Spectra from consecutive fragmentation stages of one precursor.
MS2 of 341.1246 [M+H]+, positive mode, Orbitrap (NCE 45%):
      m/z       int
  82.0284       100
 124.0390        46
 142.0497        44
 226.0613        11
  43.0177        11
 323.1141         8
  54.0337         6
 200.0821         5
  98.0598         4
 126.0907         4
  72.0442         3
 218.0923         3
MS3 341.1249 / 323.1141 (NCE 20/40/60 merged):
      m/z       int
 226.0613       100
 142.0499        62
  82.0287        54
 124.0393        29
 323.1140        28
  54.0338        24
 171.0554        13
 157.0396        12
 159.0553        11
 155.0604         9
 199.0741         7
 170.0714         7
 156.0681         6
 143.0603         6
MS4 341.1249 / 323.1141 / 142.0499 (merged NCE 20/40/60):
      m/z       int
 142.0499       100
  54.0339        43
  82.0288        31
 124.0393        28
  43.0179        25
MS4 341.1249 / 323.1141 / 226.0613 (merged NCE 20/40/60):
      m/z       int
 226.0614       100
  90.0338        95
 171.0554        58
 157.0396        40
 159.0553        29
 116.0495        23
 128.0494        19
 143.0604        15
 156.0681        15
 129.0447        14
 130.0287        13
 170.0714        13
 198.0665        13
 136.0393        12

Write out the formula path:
C17H17N4O4+, minus H2O gives C17H15N4O3+, minus C5H7NO gives C12H8N3O2+
- Which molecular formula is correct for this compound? C17H16N4O4
- Write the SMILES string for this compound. Cc1noc(C)c1C(=O)Nc1cccc(-n2ncc(C(=O)O)c2C)c1
